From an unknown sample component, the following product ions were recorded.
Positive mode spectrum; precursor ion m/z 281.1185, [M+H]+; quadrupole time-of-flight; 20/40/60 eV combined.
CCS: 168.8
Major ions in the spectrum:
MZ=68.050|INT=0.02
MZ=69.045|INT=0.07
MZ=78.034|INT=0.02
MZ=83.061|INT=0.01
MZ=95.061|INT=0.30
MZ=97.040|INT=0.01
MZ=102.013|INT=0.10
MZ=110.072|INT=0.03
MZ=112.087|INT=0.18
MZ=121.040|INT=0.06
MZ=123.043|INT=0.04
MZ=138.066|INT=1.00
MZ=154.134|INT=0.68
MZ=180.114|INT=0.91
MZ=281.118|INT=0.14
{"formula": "C11H16N6OS", "smiles": "CC(C)n1nc(C)c(NC(=O)Nc2nncs2)c1C"}
